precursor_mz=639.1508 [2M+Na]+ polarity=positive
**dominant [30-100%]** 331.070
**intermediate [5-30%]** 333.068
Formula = C12H15F3N2O2S
Instrument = Bruker timsTOF Pro 2
Collision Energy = 20/40/60 eV combined
Ccs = 235.6
